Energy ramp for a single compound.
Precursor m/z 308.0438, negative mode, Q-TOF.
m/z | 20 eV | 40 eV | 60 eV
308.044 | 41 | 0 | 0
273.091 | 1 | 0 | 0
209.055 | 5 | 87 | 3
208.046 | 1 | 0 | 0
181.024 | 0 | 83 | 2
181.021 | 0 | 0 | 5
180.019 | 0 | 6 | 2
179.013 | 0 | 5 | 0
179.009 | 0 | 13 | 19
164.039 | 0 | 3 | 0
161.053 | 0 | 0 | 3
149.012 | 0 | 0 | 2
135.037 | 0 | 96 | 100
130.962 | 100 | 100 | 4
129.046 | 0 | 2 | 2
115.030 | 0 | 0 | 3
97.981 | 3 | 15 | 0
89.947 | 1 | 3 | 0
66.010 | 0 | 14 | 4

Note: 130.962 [C2HN3S2-] is the top peak at low CE, replaced by 135.037 [C7H4FN2-] once the energy is high.
Which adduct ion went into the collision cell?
[M-H]-
From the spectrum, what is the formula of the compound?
C12H12FN5S2
Which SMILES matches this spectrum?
CCn1c(CSc2nnc(N)s2)nc2c(F)cccc21
